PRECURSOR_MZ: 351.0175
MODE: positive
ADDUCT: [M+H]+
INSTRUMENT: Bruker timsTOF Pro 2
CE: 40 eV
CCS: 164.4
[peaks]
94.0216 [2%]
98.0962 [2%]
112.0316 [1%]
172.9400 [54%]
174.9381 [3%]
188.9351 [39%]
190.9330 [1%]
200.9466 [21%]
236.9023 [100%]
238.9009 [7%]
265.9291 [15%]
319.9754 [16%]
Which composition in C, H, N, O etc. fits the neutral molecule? C12H16BrFN2O2S. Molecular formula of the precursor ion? C12H17BrFN2O2S+. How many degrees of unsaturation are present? 5. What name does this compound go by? 1-(2-bromo-4-fluorobenzenesulfonyl)-N-methylpiperidin-3-amine. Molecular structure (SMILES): CNC1CCCN(S(=O)(=O)c2ccc(F)cc2Br)C1.
